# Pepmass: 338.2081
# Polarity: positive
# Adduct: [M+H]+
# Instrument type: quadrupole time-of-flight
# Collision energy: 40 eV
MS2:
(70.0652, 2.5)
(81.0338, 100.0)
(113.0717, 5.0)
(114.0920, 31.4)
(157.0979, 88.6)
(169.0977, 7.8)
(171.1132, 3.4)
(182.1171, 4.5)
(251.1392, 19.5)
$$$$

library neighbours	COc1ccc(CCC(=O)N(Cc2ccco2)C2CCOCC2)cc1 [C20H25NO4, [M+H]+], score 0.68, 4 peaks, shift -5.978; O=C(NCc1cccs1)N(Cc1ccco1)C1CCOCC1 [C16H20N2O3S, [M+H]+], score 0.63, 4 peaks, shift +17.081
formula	C17H27N3O4
precursor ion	C17H28N3O4+
smiles	O=C(NCCN1CCOCC1)N(Cc1ccco1)CC1CCCO1
name	3-[(furan-2-yl)methyl]-1-[2-(morpholin-4-yl)ethyl]-3-[(oxolan-2-yl)methyl]urea
